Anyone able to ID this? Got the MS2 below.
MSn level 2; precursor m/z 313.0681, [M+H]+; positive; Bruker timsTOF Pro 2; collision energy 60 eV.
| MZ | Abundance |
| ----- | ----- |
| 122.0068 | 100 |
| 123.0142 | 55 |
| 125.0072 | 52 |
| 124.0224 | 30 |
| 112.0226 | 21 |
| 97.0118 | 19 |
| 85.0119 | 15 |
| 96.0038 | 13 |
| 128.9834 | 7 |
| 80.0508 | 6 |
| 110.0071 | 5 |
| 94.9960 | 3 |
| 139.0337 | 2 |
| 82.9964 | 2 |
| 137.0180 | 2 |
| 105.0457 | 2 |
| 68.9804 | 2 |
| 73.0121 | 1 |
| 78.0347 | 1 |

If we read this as [M+H]+, the neutral should be 313.0681 - 1.0073 = 312.0608 Da.
Mass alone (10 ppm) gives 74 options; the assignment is C13H16N2O3S2, error +1.9 ppm, RDBE 7.
Sub-formulas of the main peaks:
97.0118 C5H5S+, loss of C8H12N2O3S
96.0038 C5H4S+, loss of C8H13N2O3S
94.9960 C5H3S+, loss of C8H14N2O3S
85.0119 C4H5S+, loss of C9H12N2O3S
Annotation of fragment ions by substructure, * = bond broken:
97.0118 *c1sccc1C
96.0038 *c1sccc1C
94.9960 *c1sccc1C
85.0119 *c1ccsc1*
Conclusion: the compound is CCOC(=O)C(CC)Sc1nnc(-c2sccc2C)o1, formula C13H16N2O3S2.
Stereochemistry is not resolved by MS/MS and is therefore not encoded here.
